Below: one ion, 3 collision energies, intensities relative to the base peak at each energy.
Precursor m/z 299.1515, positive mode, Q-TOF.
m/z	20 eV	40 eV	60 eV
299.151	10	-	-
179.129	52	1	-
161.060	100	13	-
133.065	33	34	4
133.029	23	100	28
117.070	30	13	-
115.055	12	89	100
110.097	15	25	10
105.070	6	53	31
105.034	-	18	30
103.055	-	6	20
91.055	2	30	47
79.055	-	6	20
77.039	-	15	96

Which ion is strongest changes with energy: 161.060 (C10H9O2+) at the low end, 115.055 (C9H7+) at the high end.
Precursor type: [M+H]+. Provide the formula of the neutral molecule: C16H18N4O2. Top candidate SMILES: C1C(n2cncn2)CCN1C(=O)c1ccccc1OC1CC1.
